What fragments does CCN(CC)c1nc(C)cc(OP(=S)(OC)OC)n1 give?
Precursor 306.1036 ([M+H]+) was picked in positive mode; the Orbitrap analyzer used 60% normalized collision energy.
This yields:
strong (>30%): 67.029 108.055
medium (5-30%): 78.994 95.060 109.076 136.087 142.993 164.118
